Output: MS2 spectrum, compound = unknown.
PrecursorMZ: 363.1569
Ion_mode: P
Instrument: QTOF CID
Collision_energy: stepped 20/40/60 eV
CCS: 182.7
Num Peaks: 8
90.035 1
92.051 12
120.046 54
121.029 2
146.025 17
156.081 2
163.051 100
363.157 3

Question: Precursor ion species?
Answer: [M+H]+
Question: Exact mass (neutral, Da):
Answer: 362.1491
Question: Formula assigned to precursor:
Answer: C19H19N6O2+
Question: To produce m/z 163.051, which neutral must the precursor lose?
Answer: C11H12N4
Question: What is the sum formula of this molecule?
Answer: C19H18N6O2
Question: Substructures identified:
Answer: amide; urea; benzene ring
Question: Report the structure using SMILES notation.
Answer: NC(=O)Nc1ccc(C(=O)N2CC(n3cc(-c4ccccc4)nn3)C2)cc1
